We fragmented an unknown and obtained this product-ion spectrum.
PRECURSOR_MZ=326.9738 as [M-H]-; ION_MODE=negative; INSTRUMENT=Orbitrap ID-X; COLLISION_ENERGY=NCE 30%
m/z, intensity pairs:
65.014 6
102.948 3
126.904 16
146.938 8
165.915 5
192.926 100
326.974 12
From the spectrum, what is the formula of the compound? C10H9IN4O. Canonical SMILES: O=C(NCc1ccccn1)c1[nH]ncc1I.
